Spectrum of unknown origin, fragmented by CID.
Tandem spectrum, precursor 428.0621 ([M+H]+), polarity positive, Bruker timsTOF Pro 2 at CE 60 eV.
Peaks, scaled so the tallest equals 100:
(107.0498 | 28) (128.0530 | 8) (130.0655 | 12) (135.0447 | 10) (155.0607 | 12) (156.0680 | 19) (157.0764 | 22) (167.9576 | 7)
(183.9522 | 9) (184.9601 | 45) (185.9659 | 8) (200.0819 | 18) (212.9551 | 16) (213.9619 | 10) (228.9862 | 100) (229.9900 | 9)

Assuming [M+H]+, subtracting the adduct gives 428.0621 - 1.0073 = 427.0548 Da for the neutral.
Allowing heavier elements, C20H18BrN3O3 fits at +3.9 ppm (RDBE 13).
Candidate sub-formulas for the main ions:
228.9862 C9H10BrO2+, loss of C11H9N3O
184.9601 C7H6BrO+, loss of C13H13N3O2
157.0764 C10H9N2+, loss of C10H10BrNO3
156.0680 C10H8N2+, loss of C10H11BrNO3
107.0498 C7H7O+, loss of C13H12BrN3O2; hydroxybenzyl
It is N-[(2-bromo-4,5-dimethoxyphenyl)methyl]-6-phenylpyridazine-4-carboxamide, C20H18BrN3O3; SMILES string COc1cc(Br)c(CNC(=O)c2cnnc(-c3ccccc3)c2)cc1OC.
